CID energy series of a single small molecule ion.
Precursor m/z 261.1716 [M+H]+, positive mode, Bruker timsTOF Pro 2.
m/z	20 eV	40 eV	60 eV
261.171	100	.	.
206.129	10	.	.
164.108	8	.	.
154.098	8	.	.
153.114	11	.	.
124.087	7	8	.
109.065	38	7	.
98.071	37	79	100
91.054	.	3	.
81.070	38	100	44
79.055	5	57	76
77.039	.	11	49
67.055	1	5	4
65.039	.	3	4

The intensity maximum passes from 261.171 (C14H21N4O+) at low energy to 98.071 (C4H8N3+) at high energy.
Fragments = 153.114 C7H13N4+, 109.065 C7H9O+, 98.071 C4H8N3+, 81.070 C6H9+, 79.055 C6H7+, 77.039 C6H5+
Formula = C14H20N4O
Smiles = Cc1nc(C)n(C2CN(C(=O)C3CC3C3CC3)C2)n1
